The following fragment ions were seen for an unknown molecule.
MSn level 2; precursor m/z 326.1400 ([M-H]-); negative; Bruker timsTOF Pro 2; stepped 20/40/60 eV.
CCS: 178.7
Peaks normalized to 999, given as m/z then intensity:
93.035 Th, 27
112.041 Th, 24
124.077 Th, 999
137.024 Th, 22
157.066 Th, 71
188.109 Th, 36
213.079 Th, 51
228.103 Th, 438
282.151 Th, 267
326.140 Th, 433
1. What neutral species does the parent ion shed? CO2 (carbon dioxide) to 282.151
2. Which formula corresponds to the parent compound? C19H21NO4
3. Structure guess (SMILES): Cc1oc(CN(C)C(=O)Cc2ccc3c(c2)CCC3)cc1C(=O)O
